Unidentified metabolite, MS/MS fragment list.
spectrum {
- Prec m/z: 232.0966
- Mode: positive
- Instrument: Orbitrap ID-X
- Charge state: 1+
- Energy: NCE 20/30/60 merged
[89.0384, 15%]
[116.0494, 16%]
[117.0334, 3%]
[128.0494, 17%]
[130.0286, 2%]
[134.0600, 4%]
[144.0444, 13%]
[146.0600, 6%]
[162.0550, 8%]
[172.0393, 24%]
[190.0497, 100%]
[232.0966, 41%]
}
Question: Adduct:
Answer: [M+H]+
Question: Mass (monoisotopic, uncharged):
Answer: 231.0895
Question: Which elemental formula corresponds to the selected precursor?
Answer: C13H14NO3+
Question: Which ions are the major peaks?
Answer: 190.0497 C10H8NO3+; 172.0393 C10H6NO2+; 144.0444 C9H6NO+; 128.0494 C9H6N+; 116.0494 C8H6N+
Question: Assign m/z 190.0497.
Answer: C10H8NO3+
Question: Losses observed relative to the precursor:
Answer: C3H6 (propene) to 190.0497, C4H8O2 (C4H8O2) to 144.0444
Question: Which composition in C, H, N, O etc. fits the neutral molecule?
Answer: C13H13NO3
Question: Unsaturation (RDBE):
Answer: 8
Question: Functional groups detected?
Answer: carboxylic acid; benzene ring; pyridine
Question: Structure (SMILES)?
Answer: CC(C)n1cc(C(=O)O)c2ccccc2c1=O
